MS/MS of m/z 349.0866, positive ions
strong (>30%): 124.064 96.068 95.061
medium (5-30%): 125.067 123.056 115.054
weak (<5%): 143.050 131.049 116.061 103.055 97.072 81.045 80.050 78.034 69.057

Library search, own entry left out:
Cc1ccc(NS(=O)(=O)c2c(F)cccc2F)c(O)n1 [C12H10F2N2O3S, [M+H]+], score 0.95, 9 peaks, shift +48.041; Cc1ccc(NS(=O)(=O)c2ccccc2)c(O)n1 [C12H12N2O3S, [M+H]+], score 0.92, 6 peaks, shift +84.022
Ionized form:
[M+H]+
Formula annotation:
C16H16N2O5S
Top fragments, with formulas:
124.064 C6H8N2O+, 123.056 C6H7N2O+, 115.054 C9H7+, 96.068 C5H8N2+, 95.061 C5H7N2+
Write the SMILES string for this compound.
Cc1ccc(NS(=O)(=O)c2cc(C(=O)O)cc3c2CCC3)c(O)n1
Instrument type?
Bruker timsTOF Pro 2
Collision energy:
60 eV
CCS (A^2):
175.6
